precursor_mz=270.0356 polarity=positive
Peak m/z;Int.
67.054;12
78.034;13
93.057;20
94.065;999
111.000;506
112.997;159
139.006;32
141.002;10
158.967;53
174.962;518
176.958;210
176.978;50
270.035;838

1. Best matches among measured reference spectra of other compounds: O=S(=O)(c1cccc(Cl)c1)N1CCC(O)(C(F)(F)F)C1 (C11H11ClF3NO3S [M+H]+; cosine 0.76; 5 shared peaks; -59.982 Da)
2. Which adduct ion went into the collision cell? [M+H-H2O]+
3. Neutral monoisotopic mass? 287.0383
4. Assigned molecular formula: C12H14ClNO3S
5. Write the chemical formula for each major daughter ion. 176.978 C6H6ClO2S+, 174.962 C6H4ClO2S+, 158.967 C6H4ClOS+, 111.000 C6H4Cl+, 94.065 C6H8N+
6. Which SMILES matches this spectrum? O=S(=O)(c1cccc(Cl)c1)N1CC(O)C2(CC2)C1
7. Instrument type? Bruker timsTOF Pro 2
8. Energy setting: 20 eV
9. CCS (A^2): 154.3
